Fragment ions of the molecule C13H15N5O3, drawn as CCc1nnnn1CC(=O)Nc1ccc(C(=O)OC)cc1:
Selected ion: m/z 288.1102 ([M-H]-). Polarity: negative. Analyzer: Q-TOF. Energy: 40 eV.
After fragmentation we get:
190.0508	100
175.0517	4
150.0559	15
135.0333	18
131.0374	10
97.0521	13
91.0429	9
